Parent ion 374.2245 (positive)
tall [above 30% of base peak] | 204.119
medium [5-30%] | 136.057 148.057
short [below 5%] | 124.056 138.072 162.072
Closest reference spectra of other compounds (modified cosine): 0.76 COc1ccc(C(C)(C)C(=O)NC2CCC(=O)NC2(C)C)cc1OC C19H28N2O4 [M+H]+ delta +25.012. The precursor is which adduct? [M+H]+. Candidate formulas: C21H28FN3O2 (+1.8 ppm), C19H36NO2PS (-8.6 ppm), C26H28FN (-9.0 ppm); 45 CHNOPSFCl formulas within 10 ppm. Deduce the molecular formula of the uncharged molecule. C21H28FN3O2. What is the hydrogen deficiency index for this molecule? 9. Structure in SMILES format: Fc1cccc2c1C1(CCCC1)CN2CC(=O)N1CCCC(NC(C)=O)C1. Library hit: N-[1-(2-{4'-fluoro-1',2'-dihydrospiro[cyclopentane-1,3'-indol]-1'-yl}acetyl)piperidin-3-yl]acetamide. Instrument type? Bruker timsTOF Pro 2. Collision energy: 40 eV. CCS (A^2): 189.2.
